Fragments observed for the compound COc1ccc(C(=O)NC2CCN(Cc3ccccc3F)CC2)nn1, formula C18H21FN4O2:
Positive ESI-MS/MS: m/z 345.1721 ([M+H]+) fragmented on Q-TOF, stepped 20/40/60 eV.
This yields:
mz,intensity,formula
345.173,100,C18H22FN4O2+
109.045,93,C7H6F+
192.119,38,C12H15FN+
83.029,5,
235.125,2,C13H16FN2O+
